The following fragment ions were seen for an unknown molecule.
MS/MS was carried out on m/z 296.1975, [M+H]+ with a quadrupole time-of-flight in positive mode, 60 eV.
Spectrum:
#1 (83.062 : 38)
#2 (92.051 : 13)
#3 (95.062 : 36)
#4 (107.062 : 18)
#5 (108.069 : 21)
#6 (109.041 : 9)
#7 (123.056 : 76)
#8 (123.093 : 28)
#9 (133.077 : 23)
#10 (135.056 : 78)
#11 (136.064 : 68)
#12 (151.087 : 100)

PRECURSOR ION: C15H26N3O3+
FORMULA: C15H25N3O3
RDBE: 5
SMILES: Cc1n[nH]c(C(C)C)c1C(=O)NCC(O)C1CCOCC1
NAME: N-[2-hydroxy-2-(oxan-4-yl)ethyl]-3-methyl-5-(propan-2-yl)-1H-pyrazole-4-carboxamide
